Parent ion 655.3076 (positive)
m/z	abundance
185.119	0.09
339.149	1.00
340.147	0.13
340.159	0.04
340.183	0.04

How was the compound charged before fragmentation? [2M+Na]+
Neutral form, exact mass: 316.1587
Q: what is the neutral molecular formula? C18H21FN2O2
What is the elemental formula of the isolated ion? C36H42F2N4NaO4+
Instrument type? Bruker timsTOF Pro 2
Energy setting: 60 eV
CCS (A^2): 247.7
